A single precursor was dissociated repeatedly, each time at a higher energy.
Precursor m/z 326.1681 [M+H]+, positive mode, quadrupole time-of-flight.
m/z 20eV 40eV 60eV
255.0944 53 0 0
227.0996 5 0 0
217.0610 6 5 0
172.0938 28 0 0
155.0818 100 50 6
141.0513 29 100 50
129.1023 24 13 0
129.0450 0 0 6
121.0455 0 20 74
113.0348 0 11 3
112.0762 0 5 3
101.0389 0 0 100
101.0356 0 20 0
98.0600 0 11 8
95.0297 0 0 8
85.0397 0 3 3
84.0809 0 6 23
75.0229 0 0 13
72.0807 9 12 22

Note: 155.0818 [C7H11N2O2+] is the top peak at low CE, replaced by 101.0389 [C8H5+] once the energy is high.
1. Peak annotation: 255.0944 C12H13F2N2O2+, 172.0938 C9H12F2N+, 155.0818 C7H11N2O2+, 141.0513 C8H7F2+, 129.1023 C6H13N2O+, 113.0348 C4H5N2O2+, 101.0389 C8H5+, 101.0356 C3H5N2O2+
2. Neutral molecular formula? C16H21F2N3O2
3. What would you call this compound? 1-[1-(2,5-difluorophenyl)ethyl]-1-methyl-3-[2-oxo-2-(pyrrolidin-1-yl)ethyl]urea
4. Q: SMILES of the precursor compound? CC(c1cc(F)ccc1F)N(C)C(=O)NCC(=O)N1CCCC1
